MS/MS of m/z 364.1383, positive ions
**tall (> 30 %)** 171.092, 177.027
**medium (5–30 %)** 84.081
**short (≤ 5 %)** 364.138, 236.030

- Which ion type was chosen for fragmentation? [M+H]+
- What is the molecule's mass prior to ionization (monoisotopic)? 363.1307
- Candidate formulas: C13H22ClN5O5 (+0.2 ppm), C17H16F3N5O (+0.9 ppm), C11H26FN3O5S2 (+3.4 ppm), C14H29Cl2FNO2P (+3.6 ppm), C22H21NO2S (+4.7 ppm); 44 CHNOPSFCl formulas within 5 ppm
- What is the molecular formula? C17H16F3N5O
- RDBE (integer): 11
- What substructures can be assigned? amide; benzene ring; pyrazole; trifluoromethyl
- In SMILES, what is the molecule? Cn1cc(C(=O)NCCc2ccn(-c3ccccc3)n2)c(C(F)(F)F)n1
- Instrument: Orbitrap ID-X
- Collision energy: 30% (normalized)
